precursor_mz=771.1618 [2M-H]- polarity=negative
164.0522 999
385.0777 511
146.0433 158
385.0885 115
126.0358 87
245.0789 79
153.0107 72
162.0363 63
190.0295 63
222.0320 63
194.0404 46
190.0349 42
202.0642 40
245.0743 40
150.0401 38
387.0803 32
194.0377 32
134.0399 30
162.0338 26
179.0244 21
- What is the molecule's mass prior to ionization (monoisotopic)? 386.0833
- State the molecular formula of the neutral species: C20H16ClFN2O3
- Any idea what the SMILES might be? CC(NC(=O)C1CC(=O)Nc2cc(F)ccc21)c1cc2cc(Cl)ccc2o1
- What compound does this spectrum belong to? N-[1-(5-chloro-1-benzofuran-2-yl)ethyl]-7-fluoro-2-oxo-1,2,3,4-tetrahydroquinoline-4-carboxamide
- Instrument: Bruker timsTOF Pro 2
- Energy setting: 60 eV
- Collision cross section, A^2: 263.2
